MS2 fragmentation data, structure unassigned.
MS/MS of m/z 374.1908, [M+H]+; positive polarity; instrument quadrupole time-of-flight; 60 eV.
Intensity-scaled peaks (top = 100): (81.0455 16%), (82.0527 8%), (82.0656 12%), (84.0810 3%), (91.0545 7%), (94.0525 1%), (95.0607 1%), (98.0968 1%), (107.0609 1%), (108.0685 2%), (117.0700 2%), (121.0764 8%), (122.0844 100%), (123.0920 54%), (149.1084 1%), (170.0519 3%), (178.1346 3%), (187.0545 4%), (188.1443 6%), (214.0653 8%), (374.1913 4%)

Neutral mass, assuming [M+H]+: 374.1908 - 1.0073 = 373.1835 Da.
Of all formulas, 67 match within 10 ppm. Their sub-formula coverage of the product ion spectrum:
C15H22F3N7O -0.7 ppm, 100%
C13H27N9S2 +1.2 ppm, 100%
C18H21F2N7 +2.3 ppm, 100%
C20H27N3O2S +3.0 ppm, 100%
C17H31N3O2S2 -6.0 ppm, 100%
C20H27N3O2S and C13H27N9S2 tie on the fragments. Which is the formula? C20H27N3O2S (+3.0 ppm, RDBE 9).
Given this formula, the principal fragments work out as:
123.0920 C7H11N2+, loss of C13H17NO2S
122.0844 C7H10N2+, loss of C13H18NO2S
82.0656 C5H8N+, loss of C15H20N2O2S
82.0527 C4H6N2+, loss of C16H22NO2S
81.0455 C4H5N2+, loss of C16H23NO2S
Matched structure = 1-{5H,6H,7H,8H-imidazo[1,2-a]pyridine-2-sulfonyl}-4-(2-phenylethyl)piperidine, C20H27N3O2S, c1ccc(CCC2CCN(S(=O)(=O)c3cn4c(n3)CCCC4)CC2)cc1
